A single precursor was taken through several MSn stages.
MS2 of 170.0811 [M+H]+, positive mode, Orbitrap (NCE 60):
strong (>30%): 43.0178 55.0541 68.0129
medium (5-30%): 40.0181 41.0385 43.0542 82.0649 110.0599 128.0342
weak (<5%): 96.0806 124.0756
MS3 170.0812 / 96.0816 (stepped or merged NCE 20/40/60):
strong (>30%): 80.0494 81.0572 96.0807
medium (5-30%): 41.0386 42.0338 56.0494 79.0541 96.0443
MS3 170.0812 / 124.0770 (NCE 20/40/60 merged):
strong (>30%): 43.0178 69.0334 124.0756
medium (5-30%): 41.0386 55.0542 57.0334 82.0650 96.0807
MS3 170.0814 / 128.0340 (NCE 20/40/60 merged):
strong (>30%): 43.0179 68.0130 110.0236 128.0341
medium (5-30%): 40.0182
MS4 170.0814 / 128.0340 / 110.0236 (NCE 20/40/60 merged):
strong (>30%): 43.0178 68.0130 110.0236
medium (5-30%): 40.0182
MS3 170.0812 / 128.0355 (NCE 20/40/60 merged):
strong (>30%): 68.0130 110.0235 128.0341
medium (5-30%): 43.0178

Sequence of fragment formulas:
C8H12NO3+, minus C2H2O3 gives C6H10N+
C8H12NO3+, minus C3H6 gives C5H6NO3+, minus H2O gives C5H4NO2+
Which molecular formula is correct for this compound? C8H11NO3. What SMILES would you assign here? Cc1oc(C(C)C)nc1C(=O)O. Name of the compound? 2-isopropyl-5-methyloxazole-4-carboxylic acid.
